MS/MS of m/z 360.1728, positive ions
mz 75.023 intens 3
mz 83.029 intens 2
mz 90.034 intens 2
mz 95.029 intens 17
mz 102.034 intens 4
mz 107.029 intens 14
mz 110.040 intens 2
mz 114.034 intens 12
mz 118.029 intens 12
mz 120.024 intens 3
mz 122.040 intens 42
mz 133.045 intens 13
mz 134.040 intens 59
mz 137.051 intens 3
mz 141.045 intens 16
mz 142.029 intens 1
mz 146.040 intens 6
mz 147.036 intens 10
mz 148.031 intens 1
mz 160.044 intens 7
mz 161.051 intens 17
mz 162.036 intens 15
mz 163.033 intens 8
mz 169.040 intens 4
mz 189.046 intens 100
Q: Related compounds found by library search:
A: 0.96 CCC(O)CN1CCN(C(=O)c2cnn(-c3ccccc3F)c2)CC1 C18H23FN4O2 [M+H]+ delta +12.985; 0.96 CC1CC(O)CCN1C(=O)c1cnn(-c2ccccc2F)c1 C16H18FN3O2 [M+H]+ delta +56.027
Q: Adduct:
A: [M+H]+
Q: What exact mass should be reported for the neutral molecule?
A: 359.1645
Q: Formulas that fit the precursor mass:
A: C13H30ClN3O4S (+2.7 ppm), C19H22FN3O3 (+2.8 ppm), C9H20F3N9O3 (+3.9 ppm); 64 CHNOPSFCl formulas within 10 ppm
Q: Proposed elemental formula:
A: C19H22FN3O3
Q: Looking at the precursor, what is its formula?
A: C19H23FN3O3+
Q: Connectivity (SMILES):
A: O=C(COC(=O)c1cnn(-c2ccccc2F)c1)NC1CCCCCC1
Q: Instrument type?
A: Bruker timsTOF Pro 2
Q: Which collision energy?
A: 60 eV
Q: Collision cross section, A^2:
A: 195.5
